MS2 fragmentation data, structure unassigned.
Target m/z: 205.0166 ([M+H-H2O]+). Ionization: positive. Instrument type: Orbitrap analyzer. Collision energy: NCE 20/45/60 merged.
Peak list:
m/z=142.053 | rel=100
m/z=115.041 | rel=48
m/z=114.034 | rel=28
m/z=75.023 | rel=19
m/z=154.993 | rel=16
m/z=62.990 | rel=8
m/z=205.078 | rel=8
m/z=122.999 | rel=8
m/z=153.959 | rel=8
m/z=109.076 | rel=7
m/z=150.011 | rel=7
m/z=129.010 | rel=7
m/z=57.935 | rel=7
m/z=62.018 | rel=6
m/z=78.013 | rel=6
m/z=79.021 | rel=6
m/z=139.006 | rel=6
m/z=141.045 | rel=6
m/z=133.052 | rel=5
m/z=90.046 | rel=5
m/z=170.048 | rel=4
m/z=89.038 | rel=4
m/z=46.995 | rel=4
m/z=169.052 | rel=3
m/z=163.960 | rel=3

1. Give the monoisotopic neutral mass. 222.0196
2. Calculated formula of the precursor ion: C10H6ClN2O+
3. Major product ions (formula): 170.048 C10H6N2O+; 142.053 C9H6N2+; 141.045 C9H5N2+; 75.023 C6H3+
4. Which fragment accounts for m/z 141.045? C9H5N2+
5. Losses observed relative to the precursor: Cl (a chlorine radical) to 170.048
6. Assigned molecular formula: C10H7ClN2O2
7. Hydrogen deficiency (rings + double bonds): 8
8. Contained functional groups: carboxylic acid, benzene ring, pyrazole, aryl chloride
9. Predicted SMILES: O=C(O)c1ccn(-c2ccccc2Cl)n1
